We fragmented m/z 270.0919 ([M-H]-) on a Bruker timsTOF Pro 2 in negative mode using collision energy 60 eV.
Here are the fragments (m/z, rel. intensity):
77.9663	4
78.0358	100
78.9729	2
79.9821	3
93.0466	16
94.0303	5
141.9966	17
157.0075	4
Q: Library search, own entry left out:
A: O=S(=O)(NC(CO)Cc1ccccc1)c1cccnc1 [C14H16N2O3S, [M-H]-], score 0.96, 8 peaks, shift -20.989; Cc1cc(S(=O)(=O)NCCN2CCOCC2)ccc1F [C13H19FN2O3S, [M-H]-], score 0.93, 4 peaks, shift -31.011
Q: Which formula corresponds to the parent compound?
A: C11H17N3O3S
Q: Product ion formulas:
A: 141.9966 C5H4NO2S-, 93.0466 C5H5N2-, 78.0358 C5H4N-
Q: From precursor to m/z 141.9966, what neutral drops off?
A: C6H12N2O
Q: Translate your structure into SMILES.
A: CCC(C)C(NS(=O)(=O)c1cccnc1)C(N)=O
